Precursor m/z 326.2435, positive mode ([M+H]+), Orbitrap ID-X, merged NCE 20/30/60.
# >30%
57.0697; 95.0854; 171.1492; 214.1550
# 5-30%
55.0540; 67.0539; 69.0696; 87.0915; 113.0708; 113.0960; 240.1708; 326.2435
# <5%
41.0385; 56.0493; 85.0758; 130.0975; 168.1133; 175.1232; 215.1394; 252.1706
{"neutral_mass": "325.2365", "precursor_ion": "C17H32N3O3+", "fragments": "240.1708 C12H22N3O2+, 214.1550 C10H20N3O2+, 171.1492 C9H19N2O+, 113.0708 C5H9N2O+, 95.0854 C7H11+, 87.0915 C4H11N2+, 69.0696 C5H9+, 57.0697 C4H9+", "diagnostic_ions": "57.0697 = butyl cation", "formula": "C17H31N3O3", "rdbe": "4", "groups": "amide, urea, piperazine", "smiles": "CC1(C)CC(NC(=O)N2CCN(C(=O)C(C)(C)C)CC2)CCO1"}
